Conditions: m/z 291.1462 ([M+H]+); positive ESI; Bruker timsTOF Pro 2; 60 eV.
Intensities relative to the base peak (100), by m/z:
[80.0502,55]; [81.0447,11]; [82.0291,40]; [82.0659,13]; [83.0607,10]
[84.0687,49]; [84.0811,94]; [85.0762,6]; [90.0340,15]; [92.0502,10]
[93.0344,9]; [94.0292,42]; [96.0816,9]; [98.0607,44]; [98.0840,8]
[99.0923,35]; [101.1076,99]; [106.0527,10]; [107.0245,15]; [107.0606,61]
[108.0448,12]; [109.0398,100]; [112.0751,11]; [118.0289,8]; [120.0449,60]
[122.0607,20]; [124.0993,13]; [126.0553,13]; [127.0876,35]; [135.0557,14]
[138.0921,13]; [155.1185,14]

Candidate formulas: C11H19FN4O4 (-0.4 ppm), C14H18N4O3 (+3.6 ppm), C14H18F4N2 (-5.8 ppm), C9H18F4N4O2 (+8.0 ppm); 20 CHNOPSFCl formulas within 10 ppm
Which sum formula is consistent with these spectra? C14H18N4O3
Ion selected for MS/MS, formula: C14H19N4O3+
Peak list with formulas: 120.0449 C7H6NO+, 109.0398 C5H5N2O+, 107.0606 C6H7N2+, 101.1076 C5H13N2+, 84.0811 C5H10N+
Putative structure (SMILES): CC1CNCCN1C(=O)CCc1nc(-c2ccoc2)no1
